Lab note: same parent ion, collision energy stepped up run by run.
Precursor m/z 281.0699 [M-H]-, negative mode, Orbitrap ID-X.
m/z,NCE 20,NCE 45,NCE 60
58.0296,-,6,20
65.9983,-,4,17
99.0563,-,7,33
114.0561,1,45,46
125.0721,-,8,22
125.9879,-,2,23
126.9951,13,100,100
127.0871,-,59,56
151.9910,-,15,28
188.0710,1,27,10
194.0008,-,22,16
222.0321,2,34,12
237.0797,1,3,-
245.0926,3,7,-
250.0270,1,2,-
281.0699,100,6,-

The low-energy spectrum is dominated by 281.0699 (C13H14ClN2O3-), the high-energy spectrum by 126.9951 (C6H4ClO-).
{"formula": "C13H15ClN2O3", "smiles": "CNC(=O)C1CCCN1C(=O)c1ccc(O)c(Cl)c1"}
